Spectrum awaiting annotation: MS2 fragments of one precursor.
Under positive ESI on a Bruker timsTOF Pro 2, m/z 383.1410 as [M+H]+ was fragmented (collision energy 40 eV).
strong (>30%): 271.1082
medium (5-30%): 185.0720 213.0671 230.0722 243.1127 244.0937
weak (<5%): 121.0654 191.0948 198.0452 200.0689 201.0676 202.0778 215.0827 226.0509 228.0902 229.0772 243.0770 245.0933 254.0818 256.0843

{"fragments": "271.1082 C15H15N2O3+, 243.1127 C14H15N2O2+", "formula": "C21H19FN2O4", "rdbe": "13", "smiles": "O=c1ccc(-c2ccc3c(c2)OCCCO3)nn1CCOc1ccc(F)cc1"}
